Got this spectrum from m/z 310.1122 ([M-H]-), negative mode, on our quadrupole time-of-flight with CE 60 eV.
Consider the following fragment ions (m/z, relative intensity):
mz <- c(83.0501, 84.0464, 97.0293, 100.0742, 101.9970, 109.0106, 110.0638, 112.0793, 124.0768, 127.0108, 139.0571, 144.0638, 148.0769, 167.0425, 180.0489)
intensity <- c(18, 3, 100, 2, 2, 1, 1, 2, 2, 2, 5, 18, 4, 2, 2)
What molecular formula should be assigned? C15H21NO4S. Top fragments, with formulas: 139.0571 C8H11S-; 97.0293 C5H5O2-; 83.0501 C5H7O-. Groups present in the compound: carboxylic acid, amide, thiophene. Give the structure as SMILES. C1CC(CC(=O)O)(NC(=O)CCCc2ccc(C)s2)CO1.
